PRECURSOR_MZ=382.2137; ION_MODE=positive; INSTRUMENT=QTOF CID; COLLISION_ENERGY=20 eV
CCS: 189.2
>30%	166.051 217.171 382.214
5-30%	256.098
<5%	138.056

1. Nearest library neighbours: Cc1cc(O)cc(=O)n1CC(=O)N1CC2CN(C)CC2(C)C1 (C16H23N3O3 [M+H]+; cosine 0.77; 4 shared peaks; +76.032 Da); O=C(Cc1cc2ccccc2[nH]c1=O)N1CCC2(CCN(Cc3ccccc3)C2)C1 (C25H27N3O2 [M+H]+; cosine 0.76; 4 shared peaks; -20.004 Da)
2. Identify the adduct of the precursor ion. [M+H]+
3. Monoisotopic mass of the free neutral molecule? 381.2052
4. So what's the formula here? C22H27N3O3
5. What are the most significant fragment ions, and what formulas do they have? 256.098 C15H14NO3+, 217.171 C14H21N2+, 166.051 C8H8NO3+
6. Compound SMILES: Cc1cc(O)cc(=O)n1CC(=O)N1CCC2(CCN(Cc3ccccc3)C2)C1
